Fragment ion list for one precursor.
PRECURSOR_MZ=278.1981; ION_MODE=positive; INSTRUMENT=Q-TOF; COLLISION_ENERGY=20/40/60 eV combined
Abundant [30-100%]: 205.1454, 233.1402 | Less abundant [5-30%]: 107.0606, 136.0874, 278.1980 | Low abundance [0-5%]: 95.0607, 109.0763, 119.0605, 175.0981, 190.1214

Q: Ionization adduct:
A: [M+H]+
Q: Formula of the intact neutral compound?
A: C14H23N5O
Q: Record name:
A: 1-[4-(dimethylamino)-6-methylpyrimidin-2-yl]-N,N-dimethylpyrrolidine-2-carboxamide
Q: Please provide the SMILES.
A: n1c(N(C)C)cc(C)nc1N1CCCC1C(=O)N(C)C
